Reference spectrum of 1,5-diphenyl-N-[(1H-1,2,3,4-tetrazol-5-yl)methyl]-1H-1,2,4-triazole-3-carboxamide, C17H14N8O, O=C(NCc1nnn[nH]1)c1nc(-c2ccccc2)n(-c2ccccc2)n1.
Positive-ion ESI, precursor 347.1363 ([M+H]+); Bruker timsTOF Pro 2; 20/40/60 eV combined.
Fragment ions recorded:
77.0400 (7) (C6H5+),
117.0458 (17),
247.0986 (4) (C15H11N4+),
248.0831 (100) (C15H10N3O+),
266.0936 (7),
277.1090 (37) (C16H13N4O+),
319.1308 (3),
347.1370 (9) (C17H15N8O+)
Ion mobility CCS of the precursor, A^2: 187.7
